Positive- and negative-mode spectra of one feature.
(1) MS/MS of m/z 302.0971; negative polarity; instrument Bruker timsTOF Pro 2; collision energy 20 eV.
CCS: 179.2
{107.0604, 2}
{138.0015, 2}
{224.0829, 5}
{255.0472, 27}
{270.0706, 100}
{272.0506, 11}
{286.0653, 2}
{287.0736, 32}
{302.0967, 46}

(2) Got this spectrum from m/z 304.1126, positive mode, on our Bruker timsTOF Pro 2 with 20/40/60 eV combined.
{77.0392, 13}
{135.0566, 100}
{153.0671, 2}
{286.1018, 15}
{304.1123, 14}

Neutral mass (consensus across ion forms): 303.1044 from 302.0971 as [M-H]-; 303.1053 from 304.1126 as [M+H]+
Suggest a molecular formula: C15H17N3O2S. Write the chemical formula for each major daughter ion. from the [M-H]- precursor, 287.0736 C14H13N3O2S-; 272.0506 C13H10N3O2S-; 270.0706 C14H12N3OS-; 224.0829 C13H10N3O-. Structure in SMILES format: c1(C2CC2)cc(C(=O)Nc2ccc(SC)cc2OC)n[nH]1.
